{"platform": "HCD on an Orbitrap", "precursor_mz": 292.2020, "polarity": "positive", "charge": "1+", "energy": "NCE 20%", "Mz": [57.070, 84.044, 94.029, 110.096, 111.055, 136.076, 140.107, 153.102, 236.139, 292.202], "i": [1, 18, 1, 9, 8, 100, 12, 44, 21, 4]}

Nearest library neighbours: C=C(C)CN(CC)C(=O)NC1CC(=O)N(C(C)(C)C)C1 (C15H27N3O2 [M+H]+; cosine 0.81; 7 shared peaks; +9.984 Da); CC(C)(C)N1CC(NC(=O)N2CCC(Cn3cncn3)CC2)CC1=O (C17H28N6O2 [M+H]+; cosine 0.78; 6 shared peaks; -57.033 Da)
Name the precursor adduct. [M+H]+
Candidate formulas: C16H25N3O2 (+0.2 ppm), C9H25N9S (-2.2 ppm), C13H26FN3O3 (-3.8 ppm); 4 CHNOPSFCl formulas within 5 ppm
Predicted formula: C16H25N3O2
Canonical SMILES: CC(C)n1cccc1C(=O)NC1CC(=O)N(C(C)(C)C)C1
